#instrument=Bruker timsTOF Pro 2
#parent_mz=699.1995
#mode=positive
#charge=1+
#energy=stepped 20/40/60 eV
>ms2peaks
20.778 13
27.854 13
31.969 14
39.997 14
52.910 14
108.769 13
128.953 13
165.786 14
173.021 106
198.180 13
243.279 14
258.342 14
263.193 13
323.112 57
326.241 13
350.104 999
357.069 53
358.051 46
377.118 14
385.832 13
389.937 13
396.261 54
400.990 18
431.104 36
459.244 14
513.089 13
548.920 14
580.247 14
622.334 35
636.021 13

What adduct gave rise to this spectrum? [2M+H]+. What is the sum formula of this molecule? C15H18F3NO3S. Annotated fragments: 173.021 C8H4F3O+. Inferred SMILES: CS(=O)(=O)CC1CCN(C(=O)c2cc(C(F)F)ccc2F)CC1. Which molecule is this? 1-[5-(difluoromethyl)-2-fluorobenzoyl]-4-(methanesulfonylmethyl)piperidine.
